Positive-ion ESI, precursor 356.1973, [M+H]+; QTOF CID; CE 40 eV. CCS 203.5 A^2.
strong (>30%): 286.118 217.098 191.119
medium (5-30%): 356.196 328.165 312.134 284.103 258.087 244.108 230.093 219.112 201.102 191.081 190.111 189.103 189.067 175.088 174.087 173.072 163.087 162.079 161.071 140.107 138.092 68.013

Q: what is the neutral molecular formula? C20H25N3O3. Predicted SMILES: CCC(CC)c1cc(C(=O)Nc2ccc3c(c2)CCC(=O)N3CC)on1.
